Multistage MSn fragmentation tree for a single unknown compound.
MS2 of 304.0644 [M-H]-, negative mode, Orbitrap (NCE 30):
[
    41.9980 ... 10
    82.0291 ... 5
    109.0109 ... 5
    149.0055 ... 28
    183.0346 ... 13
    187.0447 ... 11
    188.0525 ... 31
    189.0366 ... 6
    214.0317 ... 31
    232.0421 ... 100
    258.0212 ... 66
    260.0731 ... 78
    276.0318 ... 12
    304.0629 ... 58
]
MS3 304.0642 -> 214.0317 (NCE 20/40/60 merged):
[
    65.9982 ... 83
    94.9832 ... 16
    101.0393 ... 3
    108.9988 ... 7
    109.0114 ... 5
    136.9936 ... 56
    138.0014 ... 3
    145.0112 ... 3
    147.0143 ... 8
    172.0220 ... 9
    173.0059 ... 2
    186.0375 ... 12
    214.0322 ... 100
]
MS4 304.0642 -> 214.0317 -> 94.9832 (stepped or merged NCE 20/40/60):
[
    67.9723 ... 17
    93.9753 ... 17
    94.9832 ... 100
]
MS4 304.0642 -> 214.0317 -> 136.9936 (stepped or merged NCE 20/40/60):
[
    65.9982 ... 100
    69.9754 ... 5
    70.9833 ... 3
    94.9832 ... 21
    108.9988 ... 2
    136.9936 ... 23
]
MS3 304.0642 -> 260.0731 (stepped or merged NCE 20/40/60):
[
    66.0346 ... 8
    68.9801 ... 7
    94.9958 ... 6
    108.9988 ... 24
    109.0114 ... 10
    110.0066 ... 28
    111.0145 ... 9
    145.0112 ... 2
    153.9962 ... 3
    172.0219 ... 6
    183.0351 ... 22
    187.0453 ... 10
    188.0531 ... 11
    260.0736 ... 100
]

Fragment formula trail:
C15H14NO4S- -(C3H6O3)-> C12H8NOS- -(C6H5)-> C6H3NOS-
C15H14NO4S- -(CO2)-> C14H14NO2S-
1. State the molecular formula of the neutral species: C15H15NO4S
2. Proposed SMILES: CCOC(=O)c1c(C)[nH]c(=O)c(Sc2ccccc2)c1O
